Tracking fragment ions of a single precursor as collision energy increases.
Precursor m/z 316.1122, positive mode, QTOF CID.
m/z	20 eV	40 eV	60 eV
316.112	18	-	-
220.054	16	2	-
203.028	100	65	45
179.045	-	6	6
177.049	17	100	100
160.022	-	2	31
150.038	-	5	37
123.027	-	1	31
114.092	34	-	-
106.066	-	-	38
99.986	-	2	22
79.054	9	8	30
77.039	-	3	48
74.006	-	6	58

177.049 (C9H9N2S+) becomes the base peak at high energy, while 203.028 (C10H7N2OS+) holds that role at low energy.
Identify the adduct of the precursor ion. [M+H]+
Propose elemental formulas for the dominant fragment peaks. 220.054 C10H10N3OS+; 203.028 C10H7N2OS+; 177.049 C9H9N2S+; 160.022 C9H6NS+; 114.092 C6H12NO+; 106.066 C7H8N+; 79.054 C6H7+; 77.039 C6H5+
Formula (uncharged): C16H17N3O2S
Elucidated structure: O=C(Nc1cc(-c2ccccc2)ns1)NC1C=CC(CO)C1
Molecule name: 3-[(1S,4R)-4-(hydroxymethyl)cyclopent-2-en-1-yl]-1-(3-phenyl-1,2-thiazol-5-yl)urea
